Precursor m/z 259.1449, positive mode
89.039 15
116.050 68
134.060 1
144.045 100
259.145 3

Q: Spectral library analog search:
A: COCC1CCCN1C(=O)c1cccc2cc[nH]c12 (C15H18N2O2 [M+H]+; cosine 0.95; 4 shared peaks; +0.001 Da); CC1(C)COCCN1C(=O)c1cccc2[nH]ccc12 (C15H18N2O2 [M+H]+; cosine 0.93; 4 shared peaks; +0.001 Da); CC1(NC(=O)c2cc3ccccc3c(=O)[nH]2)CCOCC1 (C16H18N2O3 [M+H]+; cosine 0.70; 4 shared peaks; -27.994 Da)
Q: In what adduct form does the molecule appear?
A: [M+H]+
Q: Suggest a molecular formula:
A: C15H18N2O2
Q: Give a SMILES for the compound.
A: C1CN(C(=O)c2cccc3[nH]ccc23)CC(C)CO1
Q: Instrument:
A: Bruker timsTOF Pro 2
Q: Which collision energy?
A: 20/40/60 eV combined
Q: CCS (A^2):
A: 158.2
